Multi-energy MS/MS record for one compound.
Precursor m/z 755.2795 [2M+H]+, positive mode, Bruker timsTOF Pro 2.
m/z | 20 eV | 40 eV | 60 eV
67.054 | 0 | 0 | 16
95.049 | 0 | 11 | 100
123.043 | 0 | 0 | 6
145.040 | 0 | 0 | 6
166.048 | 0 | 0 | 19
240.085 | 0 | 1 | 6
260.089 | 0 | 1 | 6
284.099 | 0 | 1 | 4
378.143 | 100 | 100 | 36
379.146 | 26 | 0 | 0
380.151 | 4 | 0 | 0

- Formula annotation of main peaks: 166.048 C6H7F3NO+; 95.049 C6H7O+; 67.054 C5H7+
- Provide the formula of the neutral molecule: C19H18F3N3O2
- What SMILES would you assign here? CC(C)C#CC(=O)N1CCC(c2nc(-c3ccccc3)no2)(C(F)(F)F)C1
- Which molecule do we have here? 4-methyl-1-[3-(3-phenyl-1,2,4-oxadiazol-5-yl)-3-(trifluoromethyl)pyrrolidin-1-yl]pent-2-yn-1-one
